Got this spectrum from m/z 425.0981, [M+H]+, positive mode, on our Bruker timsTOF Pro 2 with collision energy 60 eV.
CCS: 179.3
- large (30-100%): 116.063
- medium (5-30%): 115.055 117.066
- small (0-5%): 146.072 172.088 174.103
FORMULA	C21H21BrN4O
SMILES	O=C(N1CCCC(c2nnc3ccccn23)C1)C1(c2cccc(Br)c2)CC1
